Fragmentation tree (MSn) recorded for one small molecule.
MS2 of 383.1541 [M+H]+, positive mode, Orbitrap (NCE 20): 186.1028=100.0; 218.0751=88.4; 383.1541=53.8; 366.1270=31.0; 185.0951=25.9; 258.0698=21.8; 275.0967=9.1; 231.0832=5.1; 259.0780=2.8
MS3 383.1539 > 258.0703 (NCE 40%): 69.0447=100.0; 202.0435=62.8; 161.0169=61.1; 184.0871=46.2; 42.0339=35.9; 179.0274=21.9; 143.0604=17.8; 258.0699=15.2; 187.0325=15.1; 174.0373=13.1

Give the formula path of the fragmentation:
C20H23N4O2S+ -(C7H11NO)-> C13H12N3OS+
Question: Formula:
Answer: C20H22N4O2S
Question: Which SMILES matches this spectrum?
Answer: CCc1ccccc1-n1c(COc2ccccc2C)nnc1SCC(N)=O
Question: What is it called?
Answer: A2ti-1
